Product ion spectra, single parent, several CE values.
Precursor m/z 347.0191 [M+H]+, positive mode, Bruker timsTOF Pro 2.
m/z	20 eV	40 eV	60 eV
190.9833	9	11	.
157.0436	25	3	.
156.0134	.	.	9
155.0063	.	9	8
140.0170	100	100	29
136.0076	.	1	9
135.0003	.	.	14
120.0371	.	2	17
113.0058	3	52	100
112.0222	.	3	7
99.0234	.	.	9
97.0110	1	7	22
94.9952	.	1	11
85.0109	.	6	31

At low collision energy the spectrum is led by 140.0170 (C6H6NOS+); at high energy, 113.0058 (C5H5OS+) takes over.
Formula: C14H13Cl2FN2OS
Smiles: CC(NCc1cc(C(N)=O)cs1)c1cc(F)c(Cl)cc1Cl
